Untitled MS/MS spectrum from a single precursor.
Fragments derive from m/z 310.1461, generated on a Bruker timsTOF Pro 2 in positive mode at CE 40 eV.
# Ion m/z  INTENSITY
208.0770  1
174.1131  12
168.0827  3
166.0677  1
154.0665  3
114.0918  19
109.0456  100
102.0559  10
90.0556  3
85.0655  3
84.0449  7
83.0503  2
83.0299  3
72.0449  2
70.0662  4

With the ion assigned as [M+H]+, the free molecule has mass 310.1461 - 1.0073 = 309.1388.
Of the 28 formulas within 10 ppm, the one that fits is C16H20FNO4 (+3.8 ppm, RDBE 7).
Key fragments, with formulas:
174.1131 C8H16NO3+, loss of C8H5FO
114.0918 C6H12NO+, loss of C10H9FO3
109.0456 C7H6F+, loss of C9H15NO4; fluorobenzyl
102.0559 C4H8NO2+, loss of C12H13FO2
85.0655 C5H9O+, loss of C11H12FNO3
84.0449 C4H6NO+, loss of C12H15FO3
70.0662 C4H8N+, loss of C12H13FO4
These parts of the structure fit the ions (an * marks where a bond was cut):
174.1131 *N(CCC(=O)O)C1CCOCC1
114.0918 *CN(*)C1CCOCC1
109.0456 *Cc1ccccc1F
85.0655 *C1CCOCC1
Our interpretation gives 3-[2-(2-fluorophenyl)-N-(oxan-4-yl)acetamido]propanoic acid (C16H20FNO4): O=C(Cc1ccccc1F)N(CCC(=O)O)C1CCOCC1
